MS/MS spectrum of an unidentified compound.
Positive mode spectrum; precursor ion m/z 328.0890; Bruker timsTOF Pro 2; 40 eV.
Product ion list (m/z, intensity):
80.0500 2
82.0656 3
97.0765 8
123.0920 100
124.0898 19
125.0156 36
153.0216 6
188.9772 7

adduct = [M+H]+
formula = C14H18ClN3O2S
smiles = Cc1ccc(S(=O)(=O)NC(C)c2cn(C)nc2C)cc1Cl
